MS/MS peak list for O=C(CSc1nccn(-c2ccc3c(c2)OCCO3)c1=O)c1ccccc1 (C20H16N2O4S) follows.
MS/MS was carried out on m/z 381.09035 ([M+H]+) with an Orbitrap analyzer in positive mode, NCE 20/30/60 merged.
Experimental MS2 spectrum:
77.03827 [3] [C6H5+]
91.05383 [3] [C7H7+]
95.04871 [16] [C6H7O+]
105.03309 [100] [C7H5O+]
243.07636 [8]
347.10245 [2]
381.09019 [17] [C20H17N2O4S+]
